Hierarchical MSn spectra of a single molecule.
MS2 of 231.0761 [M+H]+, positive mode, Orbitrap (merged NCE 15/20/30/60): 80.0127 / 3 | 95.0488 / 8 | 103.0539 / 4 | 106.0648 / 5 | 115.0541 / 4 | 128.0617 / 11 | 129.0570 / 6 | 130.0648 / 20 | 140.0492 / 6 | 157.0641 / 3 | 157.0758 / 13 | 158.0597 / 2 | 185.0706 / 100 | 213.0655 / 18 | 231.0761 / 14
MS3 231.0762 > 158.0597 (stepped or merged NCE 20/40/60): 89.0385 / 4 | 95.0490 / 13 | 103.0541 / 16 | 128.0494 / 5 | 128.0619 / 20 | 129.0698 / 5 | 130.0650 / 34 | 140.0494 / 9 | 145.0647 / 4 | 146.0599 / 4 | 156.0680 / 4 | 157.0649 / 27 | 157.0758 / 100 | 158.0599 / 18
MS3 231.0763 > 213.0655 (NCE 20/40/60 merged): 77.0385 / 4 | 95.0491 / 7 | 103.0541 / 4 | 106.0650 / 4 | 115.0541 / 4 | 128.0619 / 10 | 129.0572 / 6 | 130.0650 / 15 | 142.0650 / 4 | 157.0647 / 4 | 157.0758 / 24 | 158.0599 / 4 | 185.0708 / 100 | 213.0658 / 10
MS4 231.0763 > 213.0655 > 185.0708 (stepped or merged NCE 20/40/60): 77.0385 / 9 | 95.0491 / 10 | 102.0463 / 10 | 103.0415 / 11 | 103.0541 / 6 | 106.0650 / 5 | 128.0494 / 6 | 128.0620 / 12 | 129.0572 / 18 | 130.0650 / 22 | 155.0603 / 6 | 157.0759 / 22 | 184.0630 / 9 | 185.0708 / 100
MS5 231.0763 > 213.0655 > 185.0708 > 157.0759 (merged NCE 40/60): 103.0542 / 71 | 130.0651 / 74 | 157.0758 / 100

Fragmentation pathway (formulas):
C12H11N2O3+ -(H2O)-> C12H9N2O2+ -(CO)-> C11H9N2O+ -(CO)-> C10H9N2+
Formula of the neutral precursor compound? C12H10N2O3
Translate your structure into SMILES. O=C(O)Cn1nc(-c2ccccc2)ccc1=O
